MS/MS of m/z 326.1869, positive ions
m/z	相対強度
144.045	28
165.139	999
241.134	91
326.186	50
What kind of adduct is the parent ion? [M+H]+
Candidate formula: C19H23N3O2
Which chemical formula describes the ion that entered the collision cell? C19H24N3O2+
Which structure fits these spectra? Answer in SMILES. N#CCc1ccc(C(=O)N2CCCCC2CN2CCCC2=O)cc1
Which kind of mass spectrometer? Bruker timsTOF Pro 2
Collision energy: 20 eV
CCS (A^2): 184.1
